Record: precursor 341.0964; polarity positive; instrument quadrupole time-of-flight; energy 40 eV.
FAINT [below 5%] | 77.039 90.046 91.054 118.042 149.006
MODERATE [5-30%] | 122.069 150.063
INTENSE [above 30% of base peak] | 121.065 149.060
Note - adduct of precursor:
[M+H]+
Calc. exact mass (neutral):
340.0882
Which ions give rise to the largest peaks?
149.060 C9H9O2+; 121.065 C8H9O+; 118.042 C8H6O+; 91.054 C7H7+
Formula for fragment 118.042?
C8H6O+
Loss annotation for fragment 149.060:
C9H8N2OS
Do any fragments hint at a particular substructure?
91.054 = benzyl/tropylium; 77.039 = phenyl
Molecular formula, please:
C18H16N2O3S
Ring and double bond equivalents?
12
Detected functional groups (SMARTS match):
ester; methoxy; thioether; benzene ring
Compound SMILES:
c1cc(CSc2nnc(Cc3ccccc3)o2)ccc1C(=O)OC
Compound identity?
methyl 4-{[(5-benzyl-1,3,4-oxadiazol-2-yl)sulfanyl]methyl}benzoate
